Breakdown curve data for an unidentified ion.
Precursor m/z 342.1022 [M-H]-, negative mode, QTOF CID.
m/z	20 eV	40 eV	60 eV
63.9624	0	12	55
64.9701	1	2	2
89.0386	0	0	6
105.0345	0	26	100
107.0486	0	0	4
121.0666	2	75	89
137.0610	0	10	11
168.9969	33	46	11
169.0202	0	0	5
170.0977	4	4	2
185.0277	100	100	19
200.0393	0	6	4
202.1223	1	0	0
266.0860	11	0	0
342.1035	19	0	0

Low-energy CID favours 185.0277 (C8H9O3S-), whereas high-energy CID favours 105.0345 (C7H5O-).
Fragments	266.0860 C13H16NO3S-; 185.0277 C8H9O3S-; 168.9969 C7H5O3S-; 121.0666 C8H9O-; 105.0345 C7H5O-; 63.9624 O2S-
Formula	C15H21NO6S
Smiles	COCc1cccc(S(=O)(=O)N2CCCC2(COC)C(=O)O)c1
Name	2-(methoxymethyl)-1-[3-(methoxymethyl)benzenesulfonyl]pyrrolidine-2-carboxylic acid
